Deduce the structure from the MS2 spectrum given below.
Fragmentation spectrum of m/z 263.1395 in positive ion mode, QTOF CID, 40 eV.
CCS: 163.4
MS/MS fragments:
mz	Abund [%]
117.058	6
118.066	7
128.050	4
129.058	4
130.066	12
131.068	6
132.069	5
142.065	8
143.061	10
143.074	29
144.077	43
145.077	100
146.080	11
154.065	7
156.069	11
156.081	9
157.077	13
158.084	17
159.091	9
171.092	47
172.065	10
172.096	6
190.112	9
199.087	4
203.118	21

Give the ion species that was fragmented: [M+H]+
Molecular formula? C14H18N2O3
Compound: 2-methoxy-N-[1-(2-methoxyethyl)-1H-indol-5-yl]acetamide
Structural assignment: COCCn1ccc2cc(NC(=O)COC)ccc21
